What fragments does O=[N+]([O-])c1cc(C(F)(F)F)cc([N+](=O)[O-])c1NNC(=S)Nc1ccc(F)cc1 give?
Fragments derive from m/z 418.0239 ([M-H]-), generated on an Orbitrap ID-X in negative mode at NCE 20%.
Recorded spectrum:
235.987, 1.00
167.008, 1.00 <C7H4FN2S->
250.007, 0.85
219.002, 0.74
234.979, 0.71
418.022, 0.60 <C14H8F4N5O4S->
221.984, 0.57
260.982, 0.51
